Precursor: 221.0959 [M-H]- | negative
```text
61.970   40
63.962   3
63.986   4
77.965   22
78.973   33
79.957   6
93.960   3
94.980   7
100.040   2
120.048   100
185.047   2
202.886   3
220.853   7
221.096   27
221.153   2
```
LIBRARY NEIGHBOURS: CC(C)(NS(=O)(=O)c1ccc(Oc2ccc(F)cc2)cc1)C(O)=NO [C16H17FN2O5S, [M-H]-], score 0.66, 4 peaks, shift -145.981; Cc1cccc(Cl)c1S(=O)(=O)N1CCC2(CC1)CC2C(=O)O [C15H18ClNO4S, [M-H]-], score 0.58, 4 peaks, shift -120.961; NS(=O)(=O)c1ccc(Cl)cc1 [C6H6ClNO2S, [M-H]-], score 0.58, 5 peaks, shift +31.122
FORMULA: C8H18N2O3S
FRAGMENTS: 120.048 C4H10NOS-; 79.957 O3S-; 63.986 H2NOS-; 61.970 NOS-
CLASS: Organic acids and derivatives > Carboxylic acids and derivatives > Amino acids, peptides, and analogues
GROUPS: carboxylic acid, primary amine
SMILES: CCCCS(=N)(=O)CCC(N)C(=O)O
INSTRUMENT: Orbitrap ID-X
COLLISION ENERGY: NCE 15/20/60 merged
